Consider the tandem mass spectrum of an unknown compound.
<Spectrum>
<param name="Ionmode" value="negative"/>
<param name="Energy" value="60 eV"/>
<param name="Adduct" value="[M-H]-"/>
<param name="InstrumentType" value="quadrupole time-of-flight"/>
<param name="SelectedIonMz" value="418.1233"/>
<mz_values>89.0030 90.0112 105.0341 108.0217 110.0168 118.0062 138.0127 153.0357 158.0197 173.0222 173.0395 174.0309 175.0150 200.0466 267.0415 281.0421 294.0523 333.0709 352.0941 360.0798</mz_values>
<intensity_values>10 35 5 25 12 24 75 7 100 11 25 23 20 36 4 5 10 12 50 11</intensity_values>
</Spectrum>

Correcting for [M-H]-, the parent compound comes out at 418.1233 + 1.0073 = 419.1306 Da.
186 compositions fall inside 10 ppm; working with C20H19F2N3O5 (+3.1 ppm; RDBE 12).
Explained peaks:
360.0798 C17H12F2N3O4-, loss of C3H6O
352.0941 C18H14N3O5-, loss of C2H4F2
333.0709 C16H11F2N2O4-, loss of C4H7NO
294.0523 C15H8N3O4-, loss of C5H10F2O
200.0466 C10H6N3O2-, loss of C10H12F2O3
174.0309 C8H4N3O2-, loss of C12H14F2O3
153.0357 C8H6FO2-, loss of C12H12FN3O3
105.0341 C7H5O-, loss of C13H13F2N3O4
Spectrum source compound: COc1cc(C(=O)Nc2ccc3oc(N4CCOCC4)nc3c2)ccc1OC(F)F, C20H19F2N3O5.
